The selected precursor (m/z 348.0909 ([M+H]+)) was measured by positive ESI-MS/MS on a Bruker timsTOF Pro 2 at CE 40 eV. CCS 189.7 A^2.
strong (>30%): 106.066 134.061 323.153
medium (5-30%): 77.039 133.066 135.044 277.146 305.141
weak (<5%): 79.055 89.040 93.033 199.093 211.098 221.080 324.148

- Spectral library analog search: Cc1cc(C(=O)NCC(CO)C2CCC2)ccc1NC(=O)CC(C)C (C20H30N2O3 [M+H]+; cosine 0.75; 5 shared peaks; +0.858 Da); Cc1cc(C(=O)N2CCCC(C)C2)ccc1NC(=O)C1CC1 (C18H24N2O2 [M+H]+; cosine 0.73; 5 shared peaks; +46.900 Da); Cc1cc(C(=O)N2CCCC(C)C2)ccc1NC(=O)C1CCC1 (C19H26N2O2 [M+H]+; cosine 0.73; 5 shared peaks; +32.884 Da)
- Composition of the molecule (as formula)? C17H17NO5S
- Which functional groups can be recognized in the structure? carboxylic acid; sulfonamide; benzene ring
- SMILES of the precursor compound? O=C(O)c1cccc(CNS(=O)(=O)c2ccc3c(c2)CCCO3)c1
